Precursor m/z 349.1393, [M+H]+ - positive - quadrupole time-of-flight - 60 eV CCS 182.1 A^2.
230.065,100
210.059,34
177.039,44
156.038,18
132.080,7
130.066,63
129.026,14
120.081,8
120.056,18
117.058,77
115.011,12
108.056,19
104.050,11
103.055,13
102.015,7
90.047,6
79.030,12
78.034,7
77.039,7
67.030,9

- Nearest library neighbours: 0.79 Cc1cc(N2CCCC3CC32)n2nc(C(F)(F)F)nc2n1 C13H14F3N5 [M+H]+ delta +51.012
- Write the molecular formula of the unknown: C16H15F3N6
- Annotated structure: n1c(C(F)(F)F)nn2c(N3CCC(c4ccncc4)C3)cc(C)nc12
